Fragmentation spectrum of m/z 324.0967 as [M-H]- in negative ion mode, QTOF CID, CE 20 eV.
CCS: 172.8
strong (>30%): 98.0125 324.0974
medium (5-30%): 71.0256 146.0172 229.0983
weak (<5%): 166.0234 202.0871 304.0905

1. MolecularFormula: C15H14F3N3O2
2. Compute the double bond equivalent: 9
3. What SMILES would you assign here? O=C(NCc1nc(C(F)(F)F)no1)C1CCCc2ccccc21
